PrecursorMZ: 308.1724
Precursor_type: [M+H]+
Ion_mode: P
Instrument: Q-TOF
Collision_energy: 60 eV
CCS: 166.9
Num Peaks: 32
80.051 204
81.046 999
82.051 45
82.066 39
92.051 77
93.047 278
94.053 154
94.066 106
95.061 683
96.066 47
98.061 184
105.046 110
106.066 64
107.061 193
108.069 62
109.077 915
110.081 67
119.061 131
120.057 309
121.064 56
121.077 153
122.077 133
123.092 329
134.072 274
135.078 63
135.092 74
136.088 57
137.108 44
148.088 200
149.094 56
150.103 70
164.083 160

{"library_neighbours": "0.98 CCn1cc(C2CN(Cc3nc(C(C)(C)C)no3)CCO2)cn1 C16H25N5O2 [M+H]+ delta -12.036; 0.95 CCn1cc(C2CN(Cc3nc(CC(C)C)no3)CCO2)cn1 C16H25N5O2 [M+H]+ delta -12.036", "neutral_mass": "307.1644", "formula": "C14H21N5O3", "smiles": "CCn1cc(C2CN(Cc3nc(COC)no3)CCO2)cn1"}
